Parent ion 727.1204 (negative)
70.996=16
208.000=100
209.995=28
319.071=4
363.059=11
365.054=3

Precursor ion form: [2M-H]-. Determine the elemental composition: C17H17ClN2O3S. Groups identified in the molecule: carboxylic acid, amide, benzene ring, piperidine, thiazole, aryl chloride. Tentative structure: Cc1nc(-c2ccc(Cl)cc2)sc1C(=O)N1CCCC(C(=O)O)C1. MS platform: Bruker timsTOF Pro 2. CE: 60 eV. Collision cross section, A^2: 251.7.
